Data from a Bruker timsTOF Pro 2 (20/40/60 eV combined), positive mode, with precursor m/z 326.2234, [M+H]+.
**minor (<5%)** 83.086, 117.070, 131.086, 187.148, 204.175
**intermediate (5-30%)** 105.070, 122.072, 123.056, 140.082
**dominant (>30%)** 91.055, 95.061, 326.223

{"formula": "C20H27N3O", "smiles": "Cc1cc(CC(=O)NCC2(c3ccccc3)CCCCCC2)n[nH]1"}
